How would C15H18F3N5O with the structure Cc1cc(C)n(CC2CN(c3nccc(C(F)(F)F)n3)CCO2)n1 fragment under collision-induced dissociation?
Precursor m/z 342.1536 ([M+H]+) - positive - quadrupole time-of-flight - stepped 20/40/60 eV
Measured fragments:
342.1544;100 (C15H19F3N5O+)
246.0853;10 (C10H11F3N3O+)
202.0592;16 (C8H7F3N3+)
190.0595;26 (C7H7F3N3+)
176.0436;10 (C6H5F3N3+)
153.1029;44 (C8H13N2O+)
147.0171;11 (C5H2F3N2+)
109.0764;7 (C6H9N2+)
